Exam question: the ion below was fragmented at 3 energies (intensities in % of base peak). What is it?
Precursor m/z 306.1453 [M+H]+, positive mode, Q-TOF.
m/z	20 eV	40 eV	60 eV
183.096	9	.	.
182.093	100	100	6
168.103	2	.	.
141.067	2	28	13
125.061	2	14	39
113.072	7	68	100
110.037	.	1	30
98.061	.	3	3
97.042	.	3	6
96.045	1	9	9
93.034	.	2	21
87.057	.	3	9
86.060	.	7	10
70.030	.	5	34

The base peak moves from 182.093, C8H12N3O2+, at the lowest energy to 113.072, C5H9N2O+, at the highest.
Question: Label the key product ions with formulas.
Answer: 182.093 C8H12N3O2+; 141.067 C6H9N2O2+; 125.061 C7H9O2+; 113.072 C5H9N2O+; 110.037 C4H4N3O+; 93.034 C6H5O+; 70.030 C3H4NO+
Question: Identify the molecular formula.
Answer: C15H19N3O4
Question: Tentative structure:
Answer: COc1cccc(OCCNC(=O)Nc2c(C)noc2C)c1
Question: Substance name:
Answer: 3-(3,5-dimethyl-1,2-oxazol-4-yl)-1-[2-(3-methoxyphenoxy)ethyl]urea
